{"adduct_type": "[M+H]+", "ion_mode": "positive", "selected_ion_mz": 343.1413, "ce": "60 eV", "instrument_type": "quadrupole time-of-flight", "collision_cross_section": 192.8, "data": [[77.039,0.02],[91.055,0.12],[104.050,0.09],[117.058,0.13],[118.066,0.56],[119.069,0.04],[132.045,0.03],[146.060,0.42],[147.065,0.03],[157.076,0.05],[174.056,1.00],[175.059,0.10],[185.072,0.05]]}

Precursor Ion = C17H19N4O4+
Fragments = 174.056 C10H8NO2+; 146.060 C9H8NO+; 118.066 C8H8N+
Formula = C17H18N4O4
Smiles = CC(C)(C(=O)O)n1cc(NC(=O)c2ccc3c(c2)CCC(=O)N3)cn1
